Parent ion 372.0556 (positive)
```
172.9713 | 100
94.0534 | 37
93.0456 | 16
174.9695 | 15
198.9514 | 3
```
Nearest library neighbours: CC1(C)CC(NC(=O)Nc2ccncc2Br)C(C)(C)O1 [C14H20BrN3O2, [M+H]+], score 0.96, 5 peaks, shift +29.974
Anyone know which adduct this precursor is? [M+H]+
What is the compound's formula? C14H18BrN3O4
Top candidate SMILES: COC(=O)CC1(NC(=O)Nc2ccncc2Br)CCOCC1
Name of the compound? methyl 2-(4-{[(3-bromopyridin-4-yl)carbamoyl]amino}oxan-4-yl)acetate
Which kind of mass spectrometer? Bruker timsTOF Pro 2
Energy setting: 60 eV
Collision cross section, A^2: 181.3
